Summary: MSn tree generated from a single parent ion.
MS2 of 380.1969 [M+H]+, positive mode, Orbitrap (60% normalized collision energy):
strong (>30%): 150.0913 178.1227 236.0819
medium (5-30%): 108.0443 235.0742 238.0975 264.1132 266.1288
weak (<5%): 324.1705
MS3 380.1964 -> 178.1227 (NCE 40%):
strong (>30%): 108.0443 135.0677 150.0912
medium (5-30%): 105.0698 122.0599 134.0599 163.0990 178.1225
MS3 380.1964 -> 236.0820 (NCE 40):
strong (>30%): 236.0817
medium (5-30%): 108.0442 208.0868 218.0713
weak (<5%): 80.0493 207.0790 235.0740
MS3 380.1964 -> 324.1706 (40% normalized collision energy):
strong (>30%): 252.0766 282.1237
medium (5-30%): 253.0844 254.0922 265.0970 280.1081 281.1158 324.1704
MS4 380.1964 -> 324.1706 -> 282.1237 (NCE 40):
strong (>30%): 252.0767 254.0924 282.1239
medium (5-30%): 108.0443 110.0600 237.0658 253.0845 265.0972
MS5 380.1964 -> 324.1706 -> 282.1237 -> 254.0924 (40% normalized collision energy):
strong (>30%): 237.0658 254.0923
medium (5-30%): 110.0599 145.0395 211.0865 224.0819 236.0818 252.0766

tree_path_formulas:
C22H26N3O3+ -(C11H10N2O2)-> C11H16NO+
C22H26N3O3+ -(C3H4O)-> C19H22N3O2+ -(C3H6)-> C16H16N3O2+ -(C2H4)-> C14H12N3O2+
Q: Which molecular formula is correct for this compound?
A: C22H25N3O3
Q: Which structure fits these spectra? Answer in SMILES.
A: CCCN(c1ccc(OCC)cc1)c1nc(C(=O)OCC)nc2ccccc12
